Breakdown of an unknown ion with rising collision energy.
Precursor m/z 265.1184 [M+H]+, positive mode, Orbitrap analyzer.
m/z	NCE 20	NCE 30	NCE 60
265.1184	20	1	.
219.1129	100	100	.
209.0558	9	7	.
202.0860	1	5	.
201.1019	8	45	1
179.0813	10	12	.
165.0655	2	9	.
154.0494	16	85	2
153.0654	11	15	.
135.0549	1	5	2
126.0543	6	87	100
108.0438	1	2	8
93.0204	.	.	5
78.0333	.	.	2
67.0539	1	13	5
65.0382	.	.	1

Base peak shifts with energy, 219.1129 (C12H15N2O2+) first, then 126.0543 (C6H8NO2+) at the top of the ramp.
FRAGMENTS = 219.1129 C12H15N2O2+; 201.1019 C12H13N2O+; 179.0813 C9H11N2O2+; 154.0494 C7H8NO3+; 153.0654 C7H9N2O2+; 126.0543 C6H8NO2+; 67.0539 C5H7+
FORMULA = C13H16N2O4
SMILES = COc1ccnc(C(=O)NC(CC2CC2)C(=O)O)c1
